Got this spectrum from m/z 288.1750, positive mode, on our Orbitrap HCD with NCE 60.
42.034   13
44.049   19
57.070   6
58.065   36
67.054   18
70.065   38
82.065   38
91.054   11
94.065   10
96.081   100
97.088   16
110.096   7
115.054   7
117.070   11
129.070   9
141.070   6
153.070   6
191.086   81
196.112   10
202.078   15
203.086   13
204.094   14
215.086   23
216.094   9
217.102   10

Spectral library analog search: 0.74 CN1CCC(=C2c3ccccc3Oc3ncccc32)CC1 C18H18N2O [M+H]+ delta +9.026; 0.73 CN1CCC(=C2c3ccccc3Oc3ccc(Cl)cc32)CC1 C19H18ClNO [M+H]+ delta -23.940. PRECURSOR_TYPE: [M+H]+. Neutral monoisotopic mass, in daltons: 287.1674. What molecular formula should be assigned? C21H21N. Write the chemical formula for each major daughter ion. 191.086 C15H11+; 96.081 C6H10N+; 82.065 C5H8N+; 70.065 C4H8N+; 58.065 C3H8N+. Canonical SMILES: CN1CCC(=C2c3ccccc3C=Cc3ccccc32)CC1. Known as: Cyproheptadine.
